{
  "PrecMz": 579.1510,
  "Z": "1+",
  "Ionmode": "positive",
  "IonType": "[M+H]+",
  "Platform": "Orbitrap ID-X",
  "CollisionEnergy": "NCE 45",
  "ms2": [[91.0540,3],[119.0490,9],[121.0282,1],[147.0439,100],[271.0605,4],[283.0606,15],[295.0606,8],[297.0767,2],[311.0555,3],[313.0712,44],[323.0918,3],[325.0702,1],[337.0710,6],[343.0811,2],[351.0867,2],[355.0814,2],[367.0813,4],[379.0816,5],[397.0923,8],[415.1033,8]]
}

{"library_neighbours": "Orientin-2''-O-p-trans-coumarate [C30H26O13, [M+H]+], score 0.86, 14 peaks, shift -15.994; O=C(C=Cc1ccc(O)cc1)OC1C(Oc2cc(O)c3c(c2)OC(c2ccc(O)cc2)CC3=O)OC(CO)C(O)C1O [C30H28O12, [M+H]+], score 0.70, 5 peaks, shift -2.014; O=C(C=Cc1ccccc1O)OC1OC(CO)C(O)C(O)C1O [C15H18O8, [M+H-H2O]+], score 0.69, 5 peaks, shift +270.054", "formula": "C30H26O12", "fragments": "313.0712 C17H13O6+, 295.0606 C17H11O5+, 283.0606 C16H11O5+, 147.0439 C9H7O2+, 119.0490 C8H7O+", "class": "Phenylpropanoids and polyketides / Flavonoids", "np_class": "Shikimates and Phenylpropanoids; Flavonoids; Flavones", "smiles": "O=C(C=Cc1ccc(O)cc1)OC1C(c2c(O)cc(O)c3c(=O)cc(-c4ccc(O)cc4)oc23)OC(CO)C(O)C1O", "name": "Vitexin 2''-O-p-coumarate", "main_family": "Fabaceae"}
